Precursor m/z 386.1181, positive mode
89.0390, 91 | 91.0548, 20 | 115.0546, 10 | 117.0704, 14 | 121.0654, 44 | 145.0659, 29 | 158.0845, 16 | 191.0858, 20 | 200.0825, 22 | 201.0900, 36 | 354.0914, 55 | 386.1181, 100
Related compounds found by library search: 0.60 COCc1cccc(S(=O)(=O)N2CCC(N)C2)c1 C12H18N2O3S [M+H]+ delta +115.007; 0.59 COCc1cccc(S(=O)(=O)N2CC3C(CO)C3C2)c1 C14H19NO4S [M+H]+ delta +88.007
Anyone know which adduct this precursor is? [M+H]+
What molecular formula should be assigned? C19H19N3O4S
Which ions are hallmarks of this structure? 91.0548 = benzyl/tropylium
Which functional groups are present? methoxy; sulfonamide; benzene ring
Resolved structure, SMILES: COCc1cccc(S(=O)(=O)Nc2nnc(-c3ccc4c(c3)CCC4)o2)c1
Common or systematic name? N-[5-(2,3-dihydro-1H-inden-5-yl)-1,3,4-oxadiazol-2-yl]-3-(methoxymethyl)benzene-1-sulfonamide
Which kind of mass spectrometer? Bruker timsTOF Pro 2
Which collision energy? stepped 20/40/60 eV
CCS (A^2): 197.6
